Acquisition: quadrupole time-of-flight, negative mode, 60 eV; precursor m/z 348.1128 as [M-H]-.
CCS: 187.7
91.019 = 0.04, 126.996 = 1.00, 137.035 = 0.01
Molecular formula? C17H20ClN3O3. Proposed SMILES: CCc1onc(C)c1NC(=O)N1CCC(Oc2ccccc2Cl)C1.
